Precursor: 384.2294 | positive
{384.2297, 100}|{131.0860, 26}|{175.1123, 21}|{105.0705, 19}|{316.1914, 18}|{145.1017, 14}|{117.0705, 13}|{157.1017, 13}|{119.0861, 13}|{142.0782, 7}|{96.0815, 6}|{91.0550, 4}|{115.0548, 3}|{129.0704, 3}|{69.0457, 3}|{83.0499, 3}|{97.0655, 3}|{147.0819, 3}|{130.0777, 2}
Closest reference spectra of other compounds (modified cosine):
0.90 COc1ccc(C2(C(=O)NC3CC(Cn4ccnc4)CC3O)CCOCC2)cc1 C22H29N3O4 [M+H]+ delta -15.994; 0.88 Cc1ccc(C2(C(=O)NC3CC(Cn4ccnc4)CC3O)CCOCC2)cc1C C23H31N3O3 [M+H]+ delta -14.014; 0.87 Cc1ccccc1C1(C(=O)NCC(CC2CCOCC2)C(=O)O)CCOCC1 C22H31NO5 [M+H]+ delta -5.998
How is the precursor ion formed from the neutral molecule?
[M+H]+
Give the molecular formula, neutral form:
C22H29N3O3
Chemical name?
rac-N-[(1R,2R)-2-hydroxy-4-[(1H-imidazol-1-yl)methyl]cyclopentyl]-4-(2-methylphenyl)oxane-4-carboxamide
Proposed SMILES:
Cc1ccccc1C1(C(=O)NC2CC(Cn3ccnc3)CC2O)CCOCC1
Instrument:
Bruker timsTOF Pro 2
Collision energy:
stepped 20/40/60 eV
Collision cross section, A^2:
190.3
